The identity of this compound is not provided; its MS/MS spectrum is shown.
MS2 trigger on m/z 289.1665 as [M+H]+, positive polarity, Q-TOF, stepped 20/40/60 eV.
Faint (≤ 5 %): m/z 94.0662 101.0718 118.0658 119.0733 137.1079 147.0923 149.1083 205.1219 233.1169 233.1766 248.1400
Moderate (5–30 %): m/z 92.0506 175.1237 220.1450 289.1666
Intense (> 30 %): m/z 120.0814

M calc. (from [M+H]+): 289.1665 - 1.0073 = 288.1592 Da
Formula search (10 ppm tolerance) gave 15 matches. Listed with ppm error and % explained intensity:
C15H20N4O2 +2.1 ppm, 100%
C10H21ClN8 +5.0 ppm, 92%
C8H17FN10O +7.4 ppm, 99%
The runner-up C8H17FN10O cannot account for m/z 233.1766, which C15H20N4O2 explains as C13H21N4+.
C15H20N4O2 (+2.1 ppm, RDBE 8) gives the best fit to the product ions.
Key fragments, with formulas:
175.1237 C11H15N2+, loss of C4H6N2O2
120.0814 C8H10N+, loss of C7H11N3O2
94.0662 C6H8N+, loss of C9H13N3O2
92.0506 C6H6N+, loss of C9H15N3O2
This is 4-methyl-2-(1-{3-[(3-methyl-1,2,4-oxadiazol-5-yl)methoxy]azetidin-1-yl}ethyl)pyridine (C15H20N4O2): Cc1ccnc(C(C)N2CC(OCc3nc(C)no3)C2)c1
